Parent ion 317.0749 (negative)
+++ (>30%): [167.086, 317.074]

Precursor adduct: [M-H]-. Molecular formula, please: C19H14N2OS. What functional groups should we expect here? amide, nitrile, benzene ring, thiophene. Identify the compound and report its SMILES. N#Cc1ccsc1NC(=O)C(c1ccccc1)c1ccccc1. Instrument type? Orbitrap ID-X. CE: 20% (normalized).
